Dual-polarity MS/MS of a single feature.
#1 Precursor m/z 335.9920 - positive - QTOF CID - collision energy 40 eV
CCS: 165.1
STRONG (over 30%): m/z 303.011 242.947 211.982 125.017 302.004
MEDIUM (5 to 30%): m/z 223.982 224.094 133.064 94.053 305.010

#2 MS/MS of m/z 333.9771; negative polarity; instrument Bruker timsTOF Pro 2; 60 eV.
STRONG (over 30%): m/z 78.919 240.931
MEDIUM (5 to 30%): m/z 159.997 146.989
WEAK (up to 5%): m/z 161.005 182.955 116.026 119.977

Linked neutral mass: 334.9847 from 335.9920 as [M+H]+; 334.9844 from 333.9771 as [M-H]-
Empirical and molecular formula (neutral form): C12H10BrN5S. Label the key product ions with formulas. from the [M-H]- precursor, 240.931 C7H4BrN3S-; 161.005 C7H3N3S-; 159.997 C7H2N3S-; 78.919 Br-. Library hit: 2-[({6-bromo-5-methyl-3H-imidazo[4,5-b]pyridin-2-yl}sulfanyl)methyl]pyrimidine. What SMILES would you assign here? Cc1nc2[nH]c(SCc3ncccn3)nc2cc1Br.
